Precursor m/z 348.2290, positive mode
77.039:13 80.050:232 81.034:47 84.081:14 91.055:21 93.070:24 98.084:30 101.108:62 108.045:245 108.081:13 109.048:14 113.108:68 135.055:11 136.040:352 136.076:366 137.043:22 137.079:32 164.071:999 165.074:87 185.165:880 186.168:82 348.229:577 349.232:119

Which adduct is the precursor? [M+H]+. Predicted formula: C19H29N3O3. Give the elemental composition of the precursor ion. C19H30N3O3+. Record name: 2-(6-ethoxypyridin-2-yl)-1-[(2S)-2-methyl-4-(oxan-4-yl)piperazin-1-yl]ethan-1-one. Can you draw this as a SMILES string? CCOc1cccc(CC(=O)N2CCN(C3CCOCC3)CC2C)n1. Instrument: Bruker timsTOF Pro 2. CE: 20/40/60 eV combined. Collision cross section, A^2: 186.2.
